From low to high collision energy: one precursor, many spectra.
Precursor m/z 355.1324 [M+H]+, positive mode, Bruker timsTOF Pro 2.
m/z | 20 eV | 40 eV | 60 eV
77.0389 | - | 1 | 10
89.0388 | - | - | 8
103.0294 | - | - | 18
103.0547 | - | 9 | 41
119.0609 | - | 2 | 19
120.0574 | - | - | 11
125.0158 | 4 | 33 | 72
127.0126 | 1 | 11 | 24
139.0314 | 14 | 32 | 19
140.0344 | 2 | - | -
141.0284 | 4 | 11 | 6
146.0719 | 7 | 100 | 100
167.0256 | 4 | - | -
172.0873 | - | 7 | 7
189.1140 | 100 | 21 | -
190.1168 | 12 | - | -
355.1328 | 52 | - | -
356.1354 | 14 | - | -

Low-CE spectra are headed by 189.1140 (C10H13N4+); high-CE spectra are headed by 146.0719 (C8H8N3+).
{"formula": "C19H19ClN4O", "name": "2-{4-[3-(4-chlorophenyl)propanoyl]piperazin-1-yl}pyridine-4-carbonitrile", "smiles": "N#Cc1ccnc(N2CCN(C(=O)CCc3ccc(Cl)cc3)CC2)c1"}
